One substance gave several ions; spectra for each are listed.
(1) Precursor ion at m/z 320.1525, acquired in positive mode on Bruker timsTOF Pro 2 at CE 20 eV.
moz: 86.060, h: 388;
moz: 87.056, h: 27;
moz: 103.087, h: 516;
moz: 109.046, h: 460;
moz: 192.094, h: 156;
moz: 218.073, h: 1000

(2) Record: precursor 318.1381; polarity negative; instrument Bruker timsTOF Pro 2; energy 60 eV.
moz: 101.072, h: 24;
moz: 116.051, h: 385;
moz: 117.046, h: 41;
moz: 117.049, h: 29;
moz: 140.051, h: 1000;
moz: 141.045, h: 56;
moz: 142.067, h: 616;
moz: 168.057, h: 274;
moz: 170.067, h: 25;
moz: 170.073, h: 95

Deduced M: 319.1452 from 320.1525 as [M+H]+; 319.1454 from 318.1381 as [M-H]-.
1. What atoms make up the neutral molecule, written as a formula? C15H18FN5O2
2. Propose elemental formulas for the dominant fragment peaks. from the [M+H]+ precursor, 218.073 C11H9FN3O+; 192.094 C10H11FN3+; 109.046 C7H6F+; 103.087 C4H11N2O+; 86.060 C4H8NO+
3. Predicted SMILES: CC(=O)NCCNC(=O)Nc1ccnn1Cc1ccccc1F
